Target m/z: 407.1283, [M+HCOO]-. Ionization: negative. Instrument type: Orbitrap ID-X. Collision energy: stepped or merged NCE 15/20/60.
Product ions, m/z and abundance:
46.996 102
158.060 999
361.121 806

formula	C18H22N2O4S
smiles	COC(=O)C(CCSC)NC(=O)Cn1cc(C(C)=O)c2ccccc21
